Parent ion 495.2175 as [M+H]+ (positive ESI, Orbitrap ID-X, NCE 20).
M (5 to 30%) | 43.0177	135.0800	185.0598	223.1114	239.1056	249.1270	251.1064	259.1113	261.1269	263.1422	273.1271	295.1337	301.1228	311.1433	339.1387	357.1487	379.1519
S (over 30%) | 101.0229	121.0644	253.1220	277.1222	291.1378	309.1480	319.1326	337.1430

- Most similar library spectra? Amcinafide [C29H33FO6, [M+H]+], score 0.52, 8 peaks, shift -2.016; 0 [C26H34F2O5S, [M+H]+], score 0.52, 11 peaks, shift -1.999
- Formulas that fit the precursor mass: C26H32F2O7 (-2.8 ppm), C19H33Cl2FN8O2 (+3.0 ppm), C17H41Cl2N6O2PS (-4.9 ppm); 152 CHNOPSFCl formulas within 5 ppm
- Which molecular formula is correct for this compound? C26H32F2O7
- Annotated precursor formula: C26H33F2O7+
- Class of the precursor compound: Pregnane steroids
- Enter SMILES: CC(=O)OCC(=O)C12OC(C)(C)OC1CC1C3CC(F)C4=CC(=O)C=CC4(C)C3(F)C(O)CC12C
- Name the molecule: fluocinonide
